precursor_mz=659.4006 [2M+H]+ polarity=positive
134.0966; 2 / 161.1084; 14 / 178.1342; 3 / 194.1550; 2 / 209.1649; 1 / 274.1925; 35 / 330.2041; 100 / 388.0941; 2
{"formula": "C16H23N7O", "fragments": "330.2041 C16H24N7O+, 161.1084 C10H13N2+", "smiles": "n12nnnc1ccc(N1CC(CNC(=O)CC3CCC3)CC1C)n2", "instrument": "Bruker timsTOF Pro 2", "collision_energy": "40 eV", "ccs": "250.3"}
